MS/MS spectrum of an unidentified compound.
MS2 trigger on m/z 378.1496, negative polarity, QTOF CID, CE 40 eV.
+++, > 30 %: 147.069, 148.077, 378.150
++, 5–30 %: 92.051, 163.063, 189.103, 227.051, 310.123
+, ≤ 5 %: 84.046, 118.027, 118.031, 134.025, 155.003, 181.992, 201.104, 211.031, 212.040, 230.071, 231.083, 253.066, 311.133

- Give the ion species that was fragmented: [M-H]-
- What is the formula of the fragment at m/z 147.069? C9H9NO-
- Which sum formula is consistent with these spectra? C18H25N3O4S
- Assigned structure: CCC(=O)Nc1ccc(S(=O)(=O)NC2CCN(C(=O)C3CC3)CC2)cc1
- Title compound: N-{4-[(1-cyclopropanecarbonylpiperidin-4-yl)sulfamoyl]phenyl}propanamide
